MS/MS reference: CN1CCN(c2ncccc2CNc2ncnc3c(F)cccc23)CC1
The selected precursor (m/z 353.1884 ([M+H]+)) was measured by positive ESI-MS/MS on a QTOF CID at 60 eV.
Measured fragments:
82.0657;13 = C5H8N+|83.0615;10 = C4H7N2+|92.0500;41 = C6H6N+|97.0760;10 = C5H9N2+|98.0844;25 = C5H10N2+|109.0761;4 = C6H9N2+|120.0820;4|121.0764;15 = C7H9N2+|131.0592;3 = C8H7N2+|132.0682;9|133.0768;100 = C8H9N2+|147.0927;12 = C9H11N2+|159.0920;5 = C10H11N2+|160.0870;5 = C9H10N3+|174.1016;4 = C10H12N3+|175.1109;7
